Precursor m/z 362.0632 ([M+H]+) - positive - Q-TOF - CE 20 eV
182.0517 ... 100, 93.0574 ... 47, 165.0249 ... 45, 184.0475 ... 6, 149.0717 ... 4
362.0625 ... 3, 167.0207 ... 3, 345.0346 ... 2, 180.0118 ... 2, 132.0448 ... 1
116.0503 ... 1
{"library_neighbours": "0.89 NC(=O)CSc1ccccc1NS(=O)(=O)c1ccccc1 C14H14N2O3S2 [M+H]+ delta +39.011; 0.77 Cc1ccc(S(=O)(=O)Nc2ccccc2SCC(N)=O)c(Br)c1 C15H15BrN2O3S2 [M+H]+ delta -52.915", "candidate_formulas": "C8H17ClFN7O2S2 (+0.4 ppm), C16H15N3O3S2 (+1.2 ppm), C8H17ClF4N3O4P (-6.1 ppm), C12H13ClFN5O5 (-8.3 ppm), C13H17ClN3O5P (-9.7 ppm); 127 CHNOPSFCl formulas within 10 ppm", "formula": "C16H15N3O3S2", "fragments": "182.0517 C8H10N2OS+, 165.0249 C8H7NOS+, 93.0574 C6H7N+", "smiles": "Cc1cc(C#N)ccc1S(=O)(=O)Nc1ccccc1SCC(N)=O"}
